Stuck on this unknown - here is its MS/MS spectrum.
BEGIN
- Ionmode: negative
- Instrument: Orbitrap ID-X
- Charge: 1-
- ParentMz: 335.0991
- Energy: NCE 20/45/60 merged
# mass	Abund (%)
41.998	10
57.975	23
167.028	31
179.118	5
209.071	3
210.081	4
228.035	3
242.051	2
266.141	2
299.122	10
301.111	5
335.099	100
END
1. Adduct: [M-H]-
2. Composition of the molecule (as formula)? C17H21ClN2OS
3. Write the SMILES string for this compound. CCCCCc1c(C)[nH]c(SCc2ccccc2Cl)nc1=O
